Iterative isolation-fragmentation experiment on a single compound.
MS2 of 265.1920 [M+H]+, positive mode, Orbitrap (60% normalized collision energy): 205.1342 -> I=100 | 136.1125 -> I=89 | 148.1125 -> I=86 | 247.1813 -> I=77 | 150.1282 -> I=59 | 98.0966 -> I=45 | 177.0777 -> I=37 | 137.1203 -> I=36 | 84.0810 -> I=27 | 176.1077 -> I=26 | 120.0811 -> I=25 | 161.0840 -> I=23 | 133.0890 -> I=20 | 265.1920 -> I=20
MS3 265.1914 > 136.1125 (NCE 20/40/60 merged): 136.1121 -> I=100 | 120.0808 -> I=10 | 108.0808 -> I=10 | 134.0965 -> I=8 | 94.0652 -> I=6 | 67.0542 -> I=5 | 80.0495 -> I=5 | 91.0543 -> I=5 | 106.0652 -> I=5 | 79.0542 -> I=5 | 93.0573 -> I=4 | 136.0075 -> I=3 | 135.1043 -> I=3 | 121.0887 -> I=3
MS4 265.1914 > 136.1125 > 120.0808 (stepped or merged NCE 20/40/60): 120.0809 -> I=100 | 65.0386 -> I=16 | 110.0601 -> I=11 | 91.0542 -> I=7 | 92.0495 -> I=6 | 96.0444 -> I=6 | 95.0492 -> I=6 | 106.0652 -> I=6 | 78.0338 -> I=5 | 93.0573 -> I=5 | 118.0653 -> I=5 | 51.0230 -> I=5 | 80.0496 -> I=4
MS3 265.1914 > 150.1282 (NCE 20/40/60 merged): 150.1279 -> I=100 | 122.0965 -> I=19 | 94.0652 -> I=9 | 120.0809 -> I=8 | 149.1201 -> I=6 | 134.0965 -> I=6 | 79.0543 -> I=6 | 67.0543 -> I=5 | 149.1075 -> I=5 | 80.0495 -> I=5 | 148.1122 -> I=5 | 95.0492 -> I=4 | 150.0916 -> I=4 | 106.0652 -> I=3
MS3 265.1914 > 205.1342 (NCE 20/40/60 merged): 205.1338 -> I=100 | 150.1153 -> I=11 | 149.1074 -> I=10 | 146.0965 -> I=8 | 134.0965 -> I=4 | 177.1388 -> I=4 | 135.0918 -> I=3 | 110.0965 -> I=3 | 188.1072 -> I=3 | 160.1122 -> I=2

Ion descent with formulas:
C15H25N2O2+ -(C6H11NO2)-> C9H14N+ -(CH4)-> C8H10N+
C15H25N2O2+ -(C5H9NO2)-> C10H16N+
C15H25N2O2+ -(C3H8O)-> C12H17N2O+
1. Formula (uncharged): C15H24N2O2
2. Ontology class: Matrine alkaloids
3. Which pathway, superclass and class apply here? Alkaloids; Lysine alkaloids; Quinolizidine alkaloids
4. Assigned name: Oxymatrine
5. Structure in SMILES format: O=C1CCCC2C3CCC[N+]4([O-])CCCC(CN12)C34
6. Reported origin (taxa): Sophora flavescens, Sophora tonkinensis, Sophora alopecuroides, Sophora pachycarpa and others
